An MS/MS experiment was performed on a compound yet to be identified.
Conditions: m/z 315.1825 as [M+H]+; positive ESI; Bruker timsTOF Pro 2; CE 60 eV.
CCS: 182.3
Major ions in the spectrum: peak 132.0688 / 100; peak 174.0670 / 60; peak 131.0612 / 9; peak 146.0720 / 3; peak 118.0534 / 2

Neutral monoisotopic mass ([M+H]+): 315.1825 - 1.0073 = 314.1752 Da
We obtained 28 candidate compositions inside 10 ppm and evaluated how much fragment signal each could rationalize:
C10H22N10S +0.8 ppm, 66%
C15H27N2O3P -2.2 ppm, 95%
C8H24FN8O2P +2.7 ppm, 93%
C17H22N4O2 +3.0 ppm, 100%
C12H23ClN8 +5.7 ppm, 93%
Best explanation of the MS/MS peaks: C17H22N4O2 (+3.0 ppm, RDBE 9).
Peak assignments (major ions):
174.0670 C9H8N3O+, loss of C8H15NO
132.0688 C8H8N2+, loss of C9H15N2O2
131.0612 C8H7N2+, loss of C9H16N2O2
Structural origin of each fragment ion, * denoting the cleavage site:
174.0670 *C(=O)NCc1ccn2ccnc2c1
132.0688 *Cc1ccn2ccnc2c1
131.0612 *Cc1ccn2ccnc2c1
The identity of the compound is O=C(NCc1ccn2ccnc2c1)N1CCOC2(CCCC2)C1, formula C17H22N4O2.
